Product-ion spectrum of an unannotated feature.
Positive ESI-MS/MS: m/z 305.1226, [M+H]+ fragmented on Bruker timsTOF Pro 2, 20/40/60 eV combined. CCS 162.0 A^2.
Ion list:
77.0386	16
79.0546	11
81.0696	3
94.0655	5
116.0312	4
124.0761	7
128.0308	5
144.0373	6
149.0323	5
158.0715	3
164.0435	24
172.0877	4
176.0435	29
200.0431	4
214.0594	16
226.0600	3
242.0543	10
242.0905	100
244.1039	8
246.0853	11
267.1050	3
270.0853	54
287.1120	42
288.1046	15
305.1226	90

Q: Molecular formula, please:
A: C12H15F3N4O2
Q: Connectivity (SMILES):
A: NC(=O)CC1(O)CCCN(c2ccc(C(F)(F)F)nn2)C1
